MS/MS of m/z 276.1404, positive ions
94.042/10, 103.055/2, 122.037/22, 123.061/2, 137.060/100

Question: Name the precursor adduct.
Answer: [M+H]+
Question: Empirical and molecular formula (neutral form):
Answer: C16H18FNO2
Question: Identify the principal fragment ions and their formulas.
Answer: 137.060 C8H9O2+, 122.037 C7H6O2+, 94.042 C6H6O+
Question: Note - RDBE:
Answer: 8
Question: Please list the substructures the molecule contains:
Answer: phenol, methoxy, secondary amine, benzene ring, aryl fluoride
Question: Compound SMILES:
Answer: COc1ccc(CNC(C)c2ccccc2F)cc1O
Question: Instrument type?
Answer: Bruker timsTOF Pro 2
Question: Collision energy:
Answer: 40 eV
Question: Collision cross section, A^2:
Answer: 165.2
